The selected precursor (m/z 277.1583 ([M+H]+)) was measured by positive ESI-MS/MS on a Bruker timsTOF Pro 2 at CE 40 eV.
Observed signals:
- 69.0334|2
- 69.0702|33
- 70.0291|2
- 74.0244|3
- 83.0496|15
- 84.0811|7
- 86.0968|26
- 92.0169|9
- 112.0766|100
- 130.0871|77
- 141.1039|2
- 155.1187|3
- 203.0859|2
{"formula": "C12H24N2O3S", "groups": "urea, pyrrolidine", "smiles": "CC1CCN(C(=O)NCCS(=O)(=O)C(C)(C)C)C1"}
